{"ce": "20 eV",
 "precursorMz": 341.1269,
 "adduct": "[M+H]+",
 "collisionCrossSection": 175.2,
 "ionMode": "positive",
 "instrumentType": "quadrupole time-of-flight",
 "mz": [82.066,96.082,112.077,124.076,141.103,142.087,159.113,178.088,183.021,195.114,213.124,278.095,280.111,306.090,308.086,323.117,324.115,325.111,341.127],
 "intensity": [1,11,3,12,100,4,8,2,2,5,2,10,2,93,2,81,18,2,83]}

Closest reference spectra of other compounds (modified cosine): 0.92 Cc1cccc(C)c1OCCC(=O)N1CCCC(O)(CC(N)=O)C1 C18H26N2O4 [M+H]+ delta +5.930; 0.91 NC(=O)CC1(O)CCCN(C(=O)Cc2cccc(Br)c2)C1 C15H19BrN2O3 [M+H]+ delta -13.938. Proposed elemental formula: C16H21ClN2O4. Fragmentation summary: 323.117 C16H20ClN2O3+, 306.090 C16H17ClNO3+, 141.103 C7H13N2O+, 124.076 C7H10NO+, 96.082 C6H10N+. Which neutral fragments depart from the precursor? H2O (water) to 323.117. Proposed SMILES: C1(O)(CC(N)=O)CCCN(C(=O)CCOc2ccc(Cl)cc2)C1.
